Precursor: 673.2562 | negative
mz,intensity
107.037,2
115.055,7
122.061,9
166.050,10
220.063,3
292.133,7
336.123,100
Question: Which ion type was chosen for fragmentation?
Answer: [2M-H]-
Question: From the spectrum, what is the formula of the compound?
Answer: C20H19NO4
Question: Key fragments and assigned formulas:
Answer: 336.123 C20H18NO4-, 292.133 C19H18NO2-, 220.063 C11H10NO4-, 166.050 C8H8NO3-, 122.061 C7H8NO-, 115.055 C9H7-
Question: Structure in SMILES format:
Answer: COc1cc(NC(=O)C2CC23CCc2ccccc23)ccc1C(=O)O
Question: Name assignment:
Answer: 4-({2',3'-dihydrospiro[cyclopropane-1,1'-inden]-3-yl}amido)-2-methoxybenzoic acid
Question: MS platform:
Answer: Bruker timsTOF Pro 2
Question: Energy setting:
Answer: stepped 20/40/60 eV
Question: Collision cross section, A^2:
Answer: 273.4
